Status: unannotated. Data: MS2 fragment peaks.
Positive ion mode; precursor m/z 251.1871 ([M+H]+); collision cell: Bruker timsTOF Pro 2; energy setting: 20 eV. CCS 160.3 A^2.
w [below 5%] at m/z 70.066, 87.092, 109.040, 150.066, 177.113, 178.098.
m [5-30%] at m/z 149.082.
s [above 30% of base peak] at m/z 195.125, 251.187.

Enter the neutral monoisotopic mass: 250.1794. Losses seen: C4H8 (butene) to 195.125. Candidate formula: C13H22N4O. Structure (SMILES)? Cc1cc(C(=O)N2CCC(N)C2)nn1C(C)(C)C.
